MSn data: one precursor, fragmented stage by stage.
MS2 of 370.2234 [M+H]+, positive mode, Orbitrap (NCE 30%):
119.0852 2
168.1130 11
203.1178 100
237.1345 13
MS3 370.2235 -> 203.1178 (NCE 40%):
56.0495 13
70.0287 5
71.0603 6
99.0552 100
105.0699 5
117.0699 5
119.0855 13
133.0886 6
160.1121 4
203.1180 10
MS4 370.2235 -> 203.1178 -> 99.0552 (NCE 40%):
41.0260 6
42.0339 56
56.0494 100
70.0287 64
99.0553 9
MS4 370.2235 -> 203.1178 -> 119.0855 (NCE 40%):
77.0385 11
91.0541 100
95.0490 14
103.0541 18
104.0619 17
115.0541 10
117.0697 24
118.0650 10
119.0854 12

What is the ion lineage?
C20H28N5O2+ -(C8H13N3O)-> C12H15N2O+ -(C8H8)-> C4H7N2O+
C20H28N5O2+ -(C8H13N3O)-> C12H15N2O+ -(C3H4N2O)-> C9H11+
{"formula": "C20H27N5O2", "smiles": "Cc1noc(C2CCCN(C(=O)NCCN3CCc4ccccc4C3)C2)n1"}
